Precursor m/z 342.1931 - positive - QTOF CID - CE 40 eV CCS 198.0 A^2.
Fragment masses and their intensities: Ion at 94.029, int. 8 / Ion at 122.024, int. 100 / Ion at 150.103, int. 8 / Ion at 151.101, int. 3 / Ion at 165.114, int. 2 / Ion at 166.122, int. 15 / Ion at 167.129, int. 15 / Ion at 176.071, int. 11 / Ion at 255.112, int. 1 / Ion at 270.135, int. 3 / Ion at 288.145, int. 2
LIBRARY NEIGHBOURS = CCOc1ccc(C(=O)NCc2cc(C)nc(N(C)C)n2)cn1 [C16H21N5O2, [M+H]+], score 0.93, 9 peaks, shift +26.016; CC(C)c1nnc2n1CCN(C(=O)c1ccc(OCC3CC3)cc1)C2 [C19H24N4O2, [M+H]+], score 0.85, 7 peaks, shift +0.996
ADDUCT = [M+H]+
CANDIDATE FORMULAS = C15H32FNO2S2 (-0.1 ppm), C12H29Cl2N7 (-1.0 ppm), C18H23N5O2 (+1.9 ppm), C13H29FN3O4P (-6.3 ppm), C15H24F5N3 (-9.4 ppm); 33 CHNOPSFCl formulas within 10 ppm
FORMULA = C18H23N5O2
FRAGMENTS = 176.071 C10H10NO2+; 167.129 C8H15N4+; 150.103 C8H12N3+; 122.024 C6H4NO2+; 94.029 C5H4NO+
SMILES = Cc1cc(CNC(=O)c2ccc(OCC3CC3)nc2)nc(N(C)C)n1
